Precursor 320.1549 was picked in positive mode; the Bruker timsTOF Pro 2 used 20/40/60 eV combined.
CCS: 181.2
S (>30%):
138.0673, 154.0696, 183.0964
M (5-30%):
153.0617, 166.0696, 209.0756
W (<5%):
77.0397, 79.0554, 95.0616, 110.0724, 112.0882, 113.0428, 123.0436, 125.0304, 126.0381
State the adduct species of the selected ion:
[M+H]+
What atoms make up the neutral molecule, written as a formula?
C15H21N5OS
Report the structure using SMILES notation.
Cc1cc(NC(=O)NCCc2nc3c(s2)CCCC3)n(C)n1
